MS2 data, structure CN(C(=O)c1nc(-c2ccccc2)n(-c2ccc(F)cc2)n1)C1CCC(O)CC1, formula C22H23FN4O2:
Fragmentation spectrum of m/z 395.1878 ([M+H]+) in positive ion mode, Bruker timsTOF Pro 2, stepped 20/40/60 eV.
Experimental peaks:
mass/charge,height,annotation
395.1878,52,C22H24FN4O2+
297.1155,100,C16H14FN4O+
284.0836,9,C15H11FN3O2+
279.1047,18,C16H12FN4+
266.0732,71,C15H9FN3O+
135.0363,26,
129.0455,3,
123.0360,2,
107.0297,3,
95.0298,6,C6H4F+
83.0298,5,
